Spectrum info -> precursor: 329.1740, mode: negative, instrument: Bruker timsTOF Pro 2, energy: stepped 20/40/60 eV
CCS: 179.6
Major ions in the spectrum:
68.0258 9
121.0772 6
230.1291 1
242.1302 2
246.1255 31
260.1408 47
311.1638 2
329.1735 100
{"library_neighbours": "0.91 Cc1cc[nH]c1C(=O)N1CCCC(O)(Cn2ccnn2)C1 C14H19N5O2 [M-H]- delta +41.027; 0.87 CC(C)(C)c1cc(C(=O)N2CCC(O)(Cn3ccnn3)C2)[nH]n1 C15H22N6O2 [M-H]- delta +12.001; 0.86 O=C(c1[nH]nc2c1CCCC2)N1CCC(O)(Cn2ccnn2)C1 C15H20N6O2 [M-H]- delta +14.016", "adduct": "[M-H]-", "neutral_mass": "330.1804", "candidate_formulas": "C14H27N4O3P (-2.4 ppm), C16H22N6O2 (+2.6 ppm), C11H23ClN10 (+5.2 ppm); 38 CHNOPSFCl formulas within 10 ppm", "formula": "C16H22N6O2", "precursor_ion": "C16H21N6O2-", "fragments": "260.1408 C14H18N3O2-; 246.1255 C13H16N3O2-; 68.0258 C2H2N3-", "groups": "amide, alcohol, piperidine, pyrazole", "smiles": "O=C(c1[nH]nc2c1CCCC2)N1CCCC(O)(Cn2ccnn2)C1"}
